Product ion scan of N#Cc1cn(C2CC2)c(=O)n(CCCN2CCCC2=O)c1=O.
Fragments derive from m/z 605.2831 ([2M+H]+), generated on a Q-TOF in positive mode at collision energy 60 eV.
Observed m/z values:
98.0612 ... 345; 126.0922 ... 999; 178.0611 ... 28; 190.0640 ... 42; 218.0929 ... 440; 303.1464 ... 221
CCS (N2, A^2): 232.2
